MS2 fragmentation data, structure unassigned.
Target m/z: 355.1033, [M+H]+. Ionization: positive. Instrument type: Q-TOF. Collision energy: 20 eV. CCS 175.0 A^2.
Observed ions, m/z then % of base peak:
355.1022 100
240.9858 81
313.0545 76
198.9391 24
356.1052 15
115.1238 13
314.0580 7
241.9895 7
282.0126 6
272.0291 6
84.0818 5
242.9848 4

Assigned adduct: [M+H]+. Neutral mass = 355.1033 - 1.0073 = 354.0960 Da.
The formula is C16H23BrN2O2 (+4.9 ppm, RDBE 6).
Observed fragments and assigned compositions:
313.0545 C13H18BrN2O2+, loss of propene (C3H6)
282.0126 C12H13BrNO2+, loss of C4H11N
272.0291 C11H15BrNO2+, loss of C5H9N
240.9858 C10H10BrO2+, loss of C6H14N2
198.9391 C7H4BrO2+, loss of C9H20N2
115.1238 C6H15N2+, loss of C10H9BrO2
84.0818 C5H10N+, loss of C11H14BrNO2; tetrahydropyridinium (piperidine type)
We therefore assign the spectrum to CNC1CCN(C(=O)c2ccc(Br)cc2OC(C)C)CC1, a compound of formula C16H23BrN2O2.
